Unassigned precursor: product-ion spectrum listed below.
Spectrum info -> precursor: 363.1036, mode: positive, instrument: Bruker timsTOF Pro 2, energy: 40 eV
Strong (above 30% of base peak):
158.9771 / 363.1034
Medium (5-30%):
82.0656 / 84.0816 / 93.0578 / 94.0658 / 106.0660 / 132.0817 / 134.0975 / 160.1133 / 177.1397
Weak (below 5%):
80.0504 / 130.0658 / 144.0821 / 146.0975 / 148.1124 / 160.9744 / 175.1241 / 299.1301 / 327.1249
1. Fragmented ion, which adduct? [M+H]+
2. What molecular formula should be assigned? C19H20Cl2N2O
3. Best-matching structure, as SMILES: O=C(Cc1c(Cl)cccc1Cl)N1CCC(Cc2ccncc2)CC1
